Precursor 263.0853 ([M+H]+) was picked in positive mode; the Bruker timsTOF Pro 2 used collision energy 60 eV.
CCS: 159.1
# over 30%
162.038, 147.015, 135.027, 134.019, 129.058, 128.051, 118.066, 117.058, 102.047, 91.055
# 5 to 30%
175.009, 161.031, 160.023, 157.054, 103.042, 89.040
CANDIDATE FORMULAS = C7H13F3N2O5 (+1.4 ppm), C13H14N2O2S (+1.6 ppm), C12H19ClO2S (-5.4 ppm); 31 CHNOPSFCl formulas within 10 ppm
FORMULA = C13H14N2O2S
SMILES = Cc1ccc(-c2c[nH]cc2C(=O)N2CC(O)C2)s1
NAME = 1-[4-(5-methylthiophen-2-yl)-1H-pyrrole-3-carbonyl]azetidin-3-ol
